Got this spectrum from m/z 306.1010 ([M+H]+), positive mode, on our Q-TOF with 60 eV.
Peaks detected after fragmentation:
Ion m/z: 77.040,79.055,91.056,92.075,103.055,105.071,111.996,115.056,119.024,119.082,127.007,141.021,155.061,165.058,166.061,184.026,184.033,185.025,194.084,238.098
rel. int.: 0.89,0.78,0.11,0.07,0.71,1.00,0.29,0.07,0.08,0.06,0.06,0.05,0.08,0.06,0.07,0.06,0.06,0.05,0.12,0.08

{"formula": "C15H16ClN3O2", "smiles": "COCc1cccc(CNc2ncc(C(N)=O)cc2Cl)c1", "name": "5-chloro-6-({[3-(methoxymethyl)phenyl]methyl}amino)pyridine-3-carboxamide"}
